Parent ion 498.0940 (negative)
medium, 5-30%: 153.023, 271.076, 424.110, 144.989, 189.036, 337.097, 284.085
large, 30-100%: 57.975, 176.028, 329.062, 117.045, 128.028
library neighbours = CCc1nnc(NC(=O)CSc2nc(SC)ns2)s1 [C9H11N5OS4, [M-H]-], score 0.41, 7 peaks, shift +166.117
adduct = [M-H]-
candidate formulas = C22H22ClN7OS2 (-0.6 ppm), C12H27Cl2N7O8S (-1.2 ppm), C15H22FN5O11S (-1.6 ppm), C19H22FN5O6S2 (+3.5 ppm), C17H23ClF5NO8 (-3.9 ppm); 220 CHNOPSFCl formulas within 5 ppm
formula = C22H22ClN7OS2
fragments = 57.975 CNS-
rdbe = 15
smiles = CCc1nnc(NC(=O)CSc2nnc(CNc3ccc(C)c(Cl)c3)n2-c2ccccc2)s1
instrument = Orbitrap ID-X
collision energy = NCE 45
